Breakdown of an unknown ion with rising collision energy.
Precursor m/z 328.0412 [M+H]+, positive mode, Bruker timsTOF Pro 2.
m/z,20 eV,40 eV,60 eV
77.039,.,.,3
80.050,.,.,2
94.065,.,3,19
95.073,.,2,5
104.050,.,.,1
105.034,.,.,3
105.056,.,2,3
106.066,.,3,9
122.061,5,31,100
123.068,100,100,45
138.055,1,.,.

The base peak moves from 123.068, C7H9NO+, at the lowest energy to 122.061, C7H8NO+, at the highest.
1. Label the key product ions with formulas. 123.068 C7H9NO+, 122.061 C7H8NO+, 94.065 C6H8N+
2. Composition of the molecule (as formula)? C14H14ClNO4S
3. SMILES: COc1ccc(S(=O)(=O)Nc2ccc(C)c(O)c2)cc1Cl
4. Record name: 3-chloro-N-(3-hydroxy-4-methylphenyl)-4-methoxybenzene-1-sulfonamide
